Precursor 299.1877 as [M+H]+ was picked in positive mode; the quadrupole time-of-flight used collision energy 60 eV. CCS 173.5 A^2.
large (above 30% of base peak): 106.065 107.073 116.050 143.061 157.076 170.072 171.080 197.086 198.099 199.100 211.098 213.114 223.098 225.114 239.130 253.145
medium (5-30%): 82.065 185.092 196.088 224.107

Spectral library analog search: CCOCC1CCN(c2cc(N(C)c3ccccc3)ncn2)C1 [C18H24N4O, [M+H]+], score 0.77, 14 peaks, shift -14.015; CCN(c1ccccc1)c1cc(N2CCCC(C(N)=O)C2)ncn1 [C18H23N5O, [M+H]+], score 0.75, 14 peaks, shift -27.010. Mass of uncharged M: 298.1794. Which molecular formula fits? C17H22N4O. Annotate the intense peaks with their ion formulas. 225.114 C13H13N4+, 213.114 C12H13N4+, 143.061 C9H7N2+. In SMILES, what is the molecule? COC1CCCN(c2cc(N(C)c3ccccc3)ncn2)C1.
